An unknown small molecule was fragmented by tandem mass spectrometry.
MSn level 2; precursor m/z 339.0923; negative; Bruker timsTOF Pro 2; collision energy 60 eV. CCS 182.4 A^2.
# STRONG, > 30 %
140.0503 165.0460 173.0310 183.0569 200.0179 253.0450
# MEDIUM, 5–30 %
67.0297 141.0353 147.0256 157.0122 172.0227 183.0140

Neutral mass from [M-H]-: 339.0923 + 1.0073 = 340.0996 Da.
Accurate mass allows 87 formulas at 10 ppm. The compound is C17H16N4O2S (+0.5 ppm, 12 rings plus double bonds).
Interpretation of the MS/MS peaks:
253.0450 C14H9N2OS-, loss of C3H6N2O
200.0179 C11H6NOS-, loss of C6H9N3O
183.0140 C11H5NS-, loss of C6H10N3O2
173.0310 C10H7NS-, loss of C7H8N3O2
172.0227 C10H6NS-, loss of C7H9N3O2
157.0122 C10H5S-, loss of C7H10N4O2
67.0297 C3H3N2-, loss of C14H12N2O2S
The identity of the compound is CC(C(=O)Nc1sc(-c2ccccc2)cc1C(N)=O)n1cccn1, formula C17H16N4O2S.
